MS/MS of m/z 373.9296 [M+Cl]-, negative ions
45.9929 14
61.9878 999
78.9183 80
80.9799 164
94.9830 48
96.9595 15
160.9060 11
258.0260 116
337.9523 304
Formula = C10H14BrNO3S2
Smiles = O=S(=O)(NCC1CCOCC1)c1ccc(Br)s1
Instrument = Orbitrap ID-X, MSn scans merged into one pseudo-MS2
Collision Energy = merged NCE 15/20/40/60
